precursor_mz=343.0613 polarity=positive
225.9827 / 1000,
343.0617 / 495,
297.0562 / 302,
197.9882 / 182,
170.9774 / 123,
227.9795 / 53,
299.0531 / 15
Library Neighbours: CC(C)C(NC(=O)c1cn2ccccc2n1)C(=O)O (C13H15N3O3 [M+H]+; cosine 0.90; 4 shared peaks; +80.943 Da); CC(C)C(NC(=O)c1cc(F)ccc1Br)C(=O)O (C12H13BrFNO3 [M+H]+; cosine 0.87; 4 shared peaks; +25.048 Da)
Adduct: [M+H]+
Neutral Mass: 342.0538
Candidate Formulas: C15H16Cl2N2O3 (+0.7 ppm), C22H11FOS (+7.5 ppm), C9H14ClF2N6O2P (-9.4 ppm); 128 CHNOPSFCl formulas within 10 ppm
Formula: C15H16Cl2N2O3
Fragments: 297.0562 C14H15Cl2N2O+, 225.9827 C10H6Cl2NO+, 197.9882 C9H6Cl2N+
Neutral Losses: CH2O2 (formic acid (or H2O + CO)) to 297.0562
Rdbe: 8
Smiles: CCCN(CC(=O)O)Cc1coc(-c2cc(Cl)cc(Cl)c2)n1
Instrument: Bruker timsTOF Pro 2
Collision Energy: 20 eV
Ccs: 181.7
